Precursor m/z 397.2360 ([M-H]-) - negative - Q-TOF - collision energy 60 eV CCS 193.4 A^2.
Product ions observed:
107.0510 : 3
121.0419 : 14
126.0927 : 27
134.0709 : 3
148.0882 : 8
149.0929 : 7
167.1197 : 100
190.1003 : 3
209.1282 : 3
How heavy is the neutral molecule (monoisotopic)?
398.2430
Annotated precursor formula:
C21H29N6O2-
Interpreted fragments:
167.1197 C9H15N2O-; 126.0927 C7H12NO-; 121.0419 C6H5N2O-
Which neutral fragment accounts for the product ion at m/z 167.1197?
C12H14N4O
Which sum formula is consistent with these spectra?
C21H30N6O2
What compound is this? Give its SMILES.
C1C(c2cncn2C)C(NC(=O)C2(CCC)CC2)CN1C(=O)CCc1cn[nH]c1
